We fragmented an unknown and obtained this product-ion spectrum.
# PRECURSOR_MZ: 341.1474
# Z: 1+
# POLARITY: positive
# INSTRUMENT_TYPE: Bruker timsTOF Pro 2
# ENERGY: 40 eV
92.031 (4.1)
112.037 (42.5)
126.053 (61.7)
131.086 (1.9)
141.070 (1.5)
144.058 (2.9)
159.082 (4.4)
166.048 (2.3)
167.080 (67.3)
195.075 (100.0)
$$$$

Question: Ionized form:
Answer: [M+H]+
Question: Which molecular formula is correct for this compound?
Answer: C17H19F3N2O2
Question: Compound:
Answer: 3-[4-(4-hydroxyphenyl)-1,2,3,6-tetrahydropyridin-1-yl]-1-(2,2,2-trifluoroethyl)pyrrolidin-2-one
Question: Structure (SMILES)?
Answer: O=C1C(N2CC=C(c3ccc(O)cc3)CC2)CCN1CC(F)(F)F
